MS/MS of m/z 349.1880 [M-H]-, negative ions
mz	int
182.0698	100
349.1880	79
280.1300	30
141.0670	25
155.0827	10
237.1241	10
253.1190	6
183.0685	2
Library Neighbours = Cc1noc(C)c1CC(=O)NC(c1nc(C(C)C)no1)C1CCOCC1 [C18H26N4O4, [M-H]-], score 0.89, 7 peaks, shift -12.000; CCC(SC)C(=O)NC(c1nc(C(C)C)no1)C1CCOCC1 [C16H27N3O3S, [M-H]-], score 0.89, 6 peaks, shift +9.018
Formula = C17H26N4O4
Precursor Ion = C17H25N4O4-
Fragments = 280.1300 C13H18N3O4-, 155.0827 C7H11N2O2-, 141.0670 C6H9N2O2-
Smiles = CC(C)c1noc(C(NC(=O)CN2CCCC2=O)C2CCOCC2)n1
Instrument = Bruker timsTOF Pro 2
Collision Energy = 20 eV
Ccs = 191.2
